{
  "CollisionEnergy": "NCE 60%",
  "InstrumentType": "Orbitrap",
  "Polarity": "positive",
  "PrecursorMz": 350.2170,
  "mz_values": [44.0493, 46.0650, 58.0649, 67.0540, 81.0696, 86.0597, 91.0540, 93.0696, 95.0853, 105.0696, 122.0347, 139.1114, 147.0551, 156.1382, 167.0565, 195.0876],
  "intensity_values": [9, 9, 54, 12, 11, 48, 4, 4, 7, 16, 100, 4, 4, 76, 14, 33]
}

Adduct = [M+H]+
Neutral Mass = 349.2114
Precursor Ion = C17H28N5O3+
Fragments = 156.1382 C9H18NO+, 122.0347 C5H4N3O+, 58.0649 C3H8N+
Formula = C17H27N5O3
Rdbe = 7
Groups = amide, urea, piperidine, pyrazole
Smiles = CN(C)C(=O)Cn1ccc(NC(=O)N2CCC3(CCOCC3)CC2)n1
